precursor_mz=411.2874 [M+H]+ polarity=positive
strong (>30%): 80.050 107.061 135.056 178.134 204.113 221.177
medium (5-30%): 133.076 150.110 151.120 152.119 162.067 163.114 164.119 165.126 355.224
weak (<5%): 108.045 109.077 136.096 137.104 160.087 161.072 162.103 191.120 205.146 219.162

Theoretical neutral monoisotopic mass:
410.2794
Possible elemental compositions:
C20H43O6P (+1.0 ppm), C25H37F3O (+1.2 ppm), C23H34N6O (+1.7 ppm), C19H39FN2O6 (+2.2 ppm), C17H39FN6O2S (-9.3 ppm); 39 CHNOPSFCl formulas within 10 ppm
Molecular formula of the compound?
C23H34N6O
Structure, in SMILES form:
n1c(N2CCN(C(=O)c3cnn(C(C)CC)c3C3CC3)CC2)cc(C)nc1C(C)C
Instrument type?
Bruker timsTOF Pro 2
Energy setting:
60 eV
CCS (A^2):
208.4
